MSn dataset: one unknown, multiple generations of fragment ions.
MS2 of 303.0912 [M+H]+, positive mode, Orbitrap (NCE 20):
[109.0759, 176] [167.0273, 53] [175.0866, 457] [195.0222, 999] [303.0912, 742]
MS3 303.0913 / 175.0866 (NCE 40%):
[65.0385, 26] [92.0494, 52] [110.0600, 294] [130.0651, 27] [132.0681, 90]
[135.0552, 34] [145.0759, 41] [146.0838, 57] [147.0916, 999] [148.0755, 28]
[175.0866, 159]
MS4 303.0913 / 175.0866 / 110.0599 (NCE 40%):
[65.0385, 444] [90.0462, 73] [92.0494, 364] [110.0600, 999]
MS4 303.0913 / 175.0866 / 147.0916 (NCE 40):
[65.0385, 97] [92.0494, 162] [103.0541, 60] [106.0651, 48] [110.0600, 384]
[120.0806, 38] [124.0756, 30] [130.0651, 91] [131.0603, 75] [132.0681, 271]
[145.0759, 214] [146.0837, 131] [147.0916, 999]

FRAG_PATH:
C14H15N4O2S+, minus C4H4N2OS gives C10H11N2O+, minus CO gives C9H11N2+
Proposed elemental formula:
C14H14N4O2S
Structure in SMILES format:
Cc1ccnc(NC(=O)CC2CSc3nccc(=O)n32)c1
